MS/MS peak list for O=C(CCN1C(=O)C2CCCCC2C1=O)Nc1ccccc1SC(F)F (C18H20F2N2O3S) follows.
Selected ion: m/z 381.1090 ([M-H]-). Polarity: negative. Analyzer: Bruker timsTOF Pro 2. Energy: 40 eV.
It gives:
ProductMz	Abundance	label
331.112	0.04	C17H19N2O3S-
178.033	0.41	C9H8NOS-
160.023	0.06	C9H6NS-
152.071	1.00	C8H10NO2-
124.023	0.17	C6H6NS-
Ion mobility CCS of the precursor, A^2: 192.3
